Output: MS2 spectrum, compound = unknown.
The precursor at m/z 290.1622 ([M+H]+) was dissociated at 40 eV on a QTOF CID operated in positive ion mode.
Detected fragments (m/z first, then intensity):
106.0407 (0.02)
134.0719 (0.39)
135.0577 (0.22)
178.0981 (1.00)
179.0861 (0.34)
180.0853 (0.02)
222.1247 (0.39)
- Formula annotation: C14H19N5O2
- Which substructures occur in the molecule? amide; imidazole; pyrazole
- Top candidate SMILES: CC1Cc2c(C(=O)NCCn3ccnc3)n[nH]c2C(C)O1
- Name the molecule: rac-(5R,7S)-N-[2-(1H-imidazol-1-yl)ethyl]-5,7-dimethyl-1H,4H,5H,7H-pyrano[3,4-c]pyrazole-3-carboxamide
